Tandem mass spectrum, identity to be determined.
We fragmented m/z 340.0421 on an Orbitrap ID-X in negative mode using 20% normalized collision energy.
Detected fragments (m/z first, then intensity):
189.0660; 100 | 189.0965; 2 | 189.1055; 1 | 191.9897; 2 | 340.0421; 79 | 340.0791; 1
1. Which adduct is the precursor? [M-H]-
2. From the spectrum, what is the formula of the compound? C13H15N3O4S2
3. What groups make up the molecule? amide; sulfone; methoxy; benzene ring
4. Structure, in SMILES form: c1(NC(=O)Cc2ccc(OC)cc2)nnc(S(=O)(=O)CC)s1
